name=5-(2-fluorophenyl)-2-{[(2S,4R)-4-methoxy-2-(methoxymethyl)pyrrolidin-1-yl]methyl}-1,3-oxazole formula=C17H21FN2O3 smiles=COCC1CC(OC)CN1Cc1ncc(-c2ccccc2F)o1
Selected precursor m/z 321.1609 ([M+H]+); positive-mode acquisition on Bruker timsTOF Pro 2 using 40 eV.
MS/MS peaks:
0-5% at m/z 128.1077 [C7H14NO+]; 101.0390; 97.0647 [C6H9O+]; 85.0647 [C5H9O+]; 71.0491 [C4H7O+].
5-30% at m/z 176.0512 [C10H7FNO+]; 126.0916 [C7H12NO+]; 96.0808 [C6H10N+]; 94.0652 [C6H8N+]; 86.0600 [C4H8NO+].
30-100% at m/z 158.1183 [C8H16NO2+]; 121.0452.
